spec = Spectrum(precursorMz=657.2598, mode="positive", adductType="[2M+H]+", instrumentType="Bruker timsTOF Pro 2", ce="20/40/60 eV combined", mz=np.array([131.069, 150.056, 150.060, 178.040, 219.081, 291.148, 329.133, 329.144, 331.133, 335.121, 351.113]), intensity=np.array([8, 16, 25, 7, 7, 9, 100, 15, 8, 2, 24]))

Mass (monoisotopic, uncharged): 328.1257
Based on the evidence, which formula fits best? C15H21FN2O3S
PRECURSOR_FORMULA: C30H43F2N4O6S2+
Which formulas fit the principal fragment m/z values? 329.133 C15H22FN2O3S+; 150.060 C5H12NO2S+
Structural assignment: Cc1ccc(C(C)NC(=O)N2CCC(S(C)(=O)=O)C2)cc1F
Identify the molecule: N-[1-(3-fluoro-4-methylphenyl)ethyl]-3-methanesulfonylpyrrolidine-1-carboxamide
